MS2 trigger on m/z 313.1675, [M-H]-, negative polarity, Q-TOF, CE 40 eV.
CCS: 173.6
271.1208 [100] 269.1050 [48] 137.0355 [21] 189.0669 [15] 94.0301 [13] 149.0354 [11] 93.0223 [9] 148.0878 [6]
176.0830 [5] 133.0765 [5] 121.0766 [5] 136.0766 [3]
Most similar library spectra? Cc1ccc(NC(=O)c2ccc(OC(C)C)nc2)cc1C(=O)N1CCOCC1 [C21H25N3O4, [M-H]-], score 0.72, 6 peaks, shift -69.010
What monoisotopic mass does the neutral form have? 314.1743
Formula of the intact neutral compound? C17H22N4O2
Which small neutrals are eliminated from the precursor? C3H6 (propene) to 271.1208
Rings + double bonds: 9
Identify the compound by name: 3-[3-(1H-imidazol-2-yl)piperidine-1-carbonyl]-5-(propan-2-yloxy)pyridine
Deduced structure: CC(C)Oc1cncc(C(=O)N2CCCC(c3ncc[nH]3)C2)c1
